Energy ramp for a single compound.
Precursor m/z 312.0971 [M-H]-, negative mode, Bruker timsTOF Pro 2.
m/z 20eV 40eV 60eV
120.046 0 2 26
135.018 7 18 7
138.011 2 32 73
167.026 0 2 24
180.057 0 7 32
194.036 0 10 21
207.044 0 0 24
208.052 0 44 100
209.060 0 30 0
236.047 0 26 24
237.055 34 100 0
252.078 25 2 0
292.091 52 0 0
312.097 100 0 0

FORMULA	C14H14F3N3O2
SMILES	COc1ccc(C(C)NC(=O)c2nc[nH]c2C(F)(F)F)cc1
